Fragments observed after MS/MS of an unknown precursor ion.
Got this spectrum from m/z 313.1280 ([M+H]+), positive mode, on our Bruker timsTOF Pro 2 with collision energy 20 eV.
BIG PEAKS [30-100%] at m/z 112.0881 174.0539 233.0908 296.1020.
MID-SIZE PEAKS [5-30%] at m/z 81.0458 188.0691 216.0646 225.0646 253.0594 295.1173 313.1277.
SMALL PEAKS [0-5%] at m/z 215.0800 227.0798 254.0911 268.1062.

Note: [M+H]+ assumed; M = 313.1280 - 1.0073 = 312.1207 Da.
Formula: C14H15F3N4O, +3.0 ppm, RDBE 8 (one of 41 candidates at 10 ppm).
Proposed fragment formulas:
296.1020 C14H13F3N3O+, loss of ammonia (H3N)
295.1173 C14H14F3N4+, loss of water (H2O)
233.0908 C10H12F3N2O+, loss of C4H4N2
225.0646 C11H8F3N2+, loss of C3H8N2O
216.0646 C10H9F3NO+, loss of C4H7N3
188.0691 C9H9F3N+, loss of C5H7N3O
174.0539 C8H7F3N+, loss of C6H9N3O
112.0881 C5H10N3+, loss of C9H6F3NO
Give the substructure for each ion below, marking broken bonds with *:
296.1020 *C(C(=O)N(C)Cc1c[nH]cn1)c1cccc(C(F)(F)F)c1
233.0908 *N(C)C(=O)C(N)c1cccc(C(F)(F)F)c1
216.0646 *C(C(=O)N(*)C)c1cccc(C(F)(F)F)c1
174.0539 *C(N)c1cccc(C(F)(F)F)c1
Hence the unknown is CN(Cc1c[nH]cn1)C(=O)C(N)c1cccc(C(F)(F)F)c1, corresponding to C14H15F3N4O.
